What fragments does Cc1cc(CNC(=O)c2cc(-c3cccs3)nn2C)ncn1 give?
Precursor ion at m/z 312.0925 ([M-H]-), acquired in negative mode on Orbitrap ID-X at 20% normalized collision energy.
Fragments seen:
312.0918 43
163.0327 19
148.0509 100
120.0561 5
107.9907 6
